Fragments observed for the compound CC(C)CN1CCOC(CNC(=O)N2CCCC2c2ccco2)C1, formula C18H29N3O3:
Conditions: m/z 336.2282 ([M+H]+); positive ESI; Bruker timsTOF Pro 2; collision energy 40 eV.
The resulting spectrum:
(91.055 27)
(93.071 44)
(103.055 67)
(121.065 60)
(136.076 33)
(143.082 34)
(156.139 25)
(199.145 100)
